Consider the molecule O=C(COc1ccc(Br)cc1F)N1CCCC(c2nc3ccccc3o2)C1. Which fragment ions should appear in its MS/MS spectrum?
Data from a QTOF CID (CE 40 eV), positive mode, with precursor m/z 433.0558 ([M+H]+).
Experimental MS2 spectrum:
Peak, m/z, norm. int., ion
1, 186.092, 100, C12H12NO+
2, 201.103, 32, C12H13N2O+
3, 172.076, 25, C11H10NO+
4, 146.061, 14, 
5, 243.113, 11, C14H15N2O2+
6, 185.084, 10, C12H11NO+
7, 160.076, 5, C10H10NO+
8, 200.071, 5, C12H10NO2+
Collision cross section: 182.7
